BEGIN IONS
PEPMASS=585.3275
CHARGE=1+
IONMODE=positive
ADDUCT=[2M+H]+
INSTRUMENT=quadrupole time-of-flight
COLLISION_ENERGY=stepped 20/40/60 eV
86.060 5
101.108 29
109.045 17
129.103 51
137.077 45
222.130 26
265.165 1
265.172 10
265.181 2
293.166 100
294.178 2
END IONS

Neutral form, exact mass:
292.1587
Major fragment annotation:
293.166 C16H22FN2O2+; 129.103 C6H13N2O+; 109.045 C7H6F+; 101.108 C5H13N2+; 86.060 C4H8NO+
State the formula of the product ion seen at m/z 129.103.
C6H13N2O+
Characteristic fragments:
109.045 = fluorobenzyl
Elemental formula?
C16H21FN2O2
What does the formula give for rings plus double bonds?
7
List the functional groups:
amide, lactam, benzene ring, aryl fluoride
Give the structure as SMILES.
CCC(C(=O)N1CCCNC(=O)C1C)c1ccc(F)cc1
